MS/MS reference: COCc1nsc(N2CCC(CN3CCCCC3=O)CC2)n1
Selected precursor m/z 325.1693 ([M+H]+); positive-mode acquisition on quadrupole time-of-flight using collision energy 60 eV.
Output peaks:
m/z 71.991|0.11 77.039|0.06 79.055|0.05 80.050|0.27 82.065|0.09 84.082|0.25 94.066|0.86 95.073|1.00 100.076|0.06 112.076|0.06 121.076|0.10 122.097|0.08 150.129|0.06 153.048|0.24 194.074|0.05
